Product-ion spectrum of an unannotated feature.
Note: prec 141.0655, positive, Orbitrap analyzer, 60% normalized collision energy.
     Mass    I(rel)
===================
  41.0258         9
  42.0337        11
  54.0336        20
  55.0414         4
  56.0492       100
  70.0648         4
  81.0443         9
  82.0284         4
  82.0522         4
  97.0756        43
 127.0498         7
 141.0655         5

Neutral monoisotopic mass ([M+H]+): 141.0655 - 1.0073 = 140.0582 Da
No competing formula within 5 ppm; C6H8N2O2 fits at -2.5 ppm with RDBE 4.
Candidate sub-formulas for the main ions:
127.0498 C5H7N2O2+, loss of CH2
97.0756 C5H9N2+, loss of carbon dioxide (CO2)
82.0522 C4H6N2+, loss of C2H3O2
81.0443 C4H5N2+, loss of C2H4O2
Structure: Cc1ncc(C(=O)O)n1C (C6H8N2O2).
